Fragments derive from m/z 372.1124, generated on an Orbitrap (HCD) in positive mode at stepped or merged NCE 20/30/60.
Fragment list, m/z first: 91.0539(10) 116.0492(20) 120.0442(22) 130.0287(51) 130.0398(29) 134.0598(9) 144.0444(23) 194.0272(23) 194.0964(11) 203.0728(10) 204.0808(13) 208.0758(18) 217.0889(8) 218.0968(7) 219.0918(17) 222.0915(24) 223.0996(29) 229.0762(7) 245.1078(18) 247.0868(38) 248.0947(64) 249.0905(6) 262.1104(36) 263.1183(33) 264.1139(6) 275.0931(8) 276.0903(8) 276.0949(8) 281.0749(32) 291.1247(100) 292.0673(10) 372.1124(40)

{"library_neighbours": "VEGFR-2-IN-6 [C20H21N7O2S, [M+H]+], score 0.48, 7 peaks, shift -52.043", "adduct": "[M+H]+", "formula": "C17H17N5O3S", "precursor_ion": "C17H18N5O3S+", "groups": "amide; sulfonamide; benzene ring", "smiles": "Cc1cc(S(N)(=O)=O)cc(NC(=O)c2cccc(-n3ccnn3)c2)c1C"}
